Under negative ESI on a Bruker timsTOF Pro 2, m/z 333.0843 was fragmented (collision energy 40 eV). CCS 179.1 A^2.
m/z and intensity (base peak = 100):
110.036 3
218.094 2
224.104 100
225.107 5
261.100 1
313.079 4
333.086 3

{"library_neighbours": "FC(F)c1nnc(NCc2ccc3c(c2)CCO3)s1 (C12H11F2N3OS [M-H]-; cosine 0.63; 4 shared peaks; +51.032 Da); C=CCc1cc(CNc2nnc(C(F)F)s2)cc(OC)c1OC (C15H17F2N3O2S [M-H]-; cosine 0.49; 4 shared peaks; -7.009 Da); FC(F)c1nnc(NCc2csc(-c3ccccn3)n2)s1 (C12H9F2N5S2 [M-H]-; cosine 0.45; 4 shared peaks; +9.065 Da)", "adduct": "[M-H]-", "neutral_mass": "334.0911", "candidate_formulas": "C12H16F2N4O3S (+1.4 ppm), C10H18F4N4S2 (+2.0 ppm), C11H19Cl2F3N4 (-6.9 ppm), C18H20ClO2P (+7.9 ppm); 92 CHNOPSFCl formulas within 10 ppm", "formula": "C12H16F2N4O3S", "fragments": "313.079 C12H14FN4O3S-", "groups": "ester; methoxy; urea; pyrrolidine", "smiles": "COC(=O)C1(C)CN(C(=O)Nc2nnc(C(F)F)s2)CC1C", "name": "methyl (3S,4S)-1-{[5-(difluoromethyl)-1,3,4-thiadiazol-2-yl]carbamoyl}-3,4-dimethylpyrrolidine-3-carboxylate"}
